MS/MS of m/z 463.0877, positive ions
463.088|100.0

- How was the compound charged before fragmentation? [M+H]+
- Formula: C21H23IN2O2
- Instrument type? Orbitrap ID-X
- Energy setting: NCE 20
